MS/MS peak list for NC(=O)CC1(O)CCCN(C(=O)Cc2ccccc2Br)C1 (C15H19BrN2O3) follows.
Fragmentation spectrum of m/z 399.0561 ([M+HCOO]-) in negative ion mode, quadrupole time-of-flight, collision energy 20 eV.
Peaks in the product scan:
353.0507:100[C15H18BrN2O3-] 294.0144:82[C13H13BrNO2-] 78.9194:26[Br-]
CCS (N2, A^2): 182.7
